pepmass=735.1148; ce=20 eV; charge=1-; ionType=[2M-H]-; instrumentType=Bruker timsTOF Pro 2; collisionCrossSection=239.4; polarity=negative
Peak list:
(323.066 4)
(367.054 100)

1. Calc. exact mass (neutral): 368.0613
2. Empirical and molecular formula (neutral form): C14H16N4O4S2
